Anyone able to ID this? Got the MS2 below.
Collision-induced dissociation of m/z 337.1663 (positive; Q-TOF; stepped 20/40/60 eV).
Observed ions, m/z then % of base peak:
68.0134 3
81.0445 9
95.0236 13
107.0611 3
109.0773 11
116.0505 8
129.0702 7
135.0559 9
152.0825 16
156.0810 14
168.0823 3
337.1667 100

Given [M+H]+, one obtains M = 337.1663 - 1.0073 = 336.1590 Da.
formula_candidates=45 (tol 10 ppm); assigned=C19H20N4O2; error=+1.2 ppm; rdbe=12
How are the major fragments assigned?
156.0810 C11H10N+, loss of C8H11N3O2
152.0825 C7H10N3O+, loss of C12H11NO
109.0773 C6H9N2+, loss of C13H12N2O2
95.0236 C4H3N2O+, loss of C15H18N2O
81.0445 C4H5N2+, loss of C15H16N2O2
Substructure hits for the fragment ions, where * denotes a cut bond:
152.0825 *NC(=O)c1cnn(C2CC2)c1
109.0773 *c1cnn(C2CC2)c1
95.0236 *C(=O)c1cnn(*)c1
ID: N#Cc1cccc(C2(NC(=O)c3cnn(C4CC4)c3)CCOCC2)c1  FORMULA: C19H20N4O2
Isomers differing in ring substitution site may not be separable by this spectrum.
